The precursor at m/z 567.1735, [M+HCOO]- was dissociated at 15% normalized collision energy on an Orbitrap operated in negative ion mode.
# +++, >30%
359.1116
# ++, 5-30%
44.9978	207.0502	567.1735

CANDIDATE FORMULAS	C26H35Cl2F3OS (+2.9 ppm), C25H30O12 (+3.0 ppm), C25H37Cl2FO4S (-4.0 ppm), C25H35N2O4PS2 (-4.4 ppm); 235 CHNOPSFCl formulas within 5 ppm
FORMULA	C25H30O12
RDBE	11
CLASS	Phenylpropanoids and polyketides / Tannins
GROUPS	ester; alcohol; methoxy; glycoside; benzene ring
SMILES	COC(=O)c1c(C)cc(OC(=O)c2c(C)cc(OC)cc2OC)cc1OC1OC(CO)C(O)C(O)C1O
